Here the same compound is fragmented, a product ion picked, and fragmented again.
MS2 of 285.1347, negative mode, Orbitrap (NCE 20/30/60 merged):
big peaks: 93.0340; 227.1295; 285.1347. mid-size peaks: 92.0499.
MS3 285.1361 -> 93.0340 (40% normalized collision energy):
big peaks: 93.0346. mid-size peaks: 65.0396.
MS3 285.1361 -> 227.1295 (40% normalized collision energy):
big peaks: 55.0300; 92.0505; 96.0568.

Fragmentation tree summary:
C15H17N4O2- -(C9H12N4O)-> C6H5O-
C15H17N4O2- -(C2H2O2)-> C13H15N4-
Fragmented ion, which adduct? [M-H]-. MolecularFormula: C15H18N4O2. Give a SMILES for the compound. Cc1nc2n(n1)CC(NC(=O)COc1ccccc1)CC2.
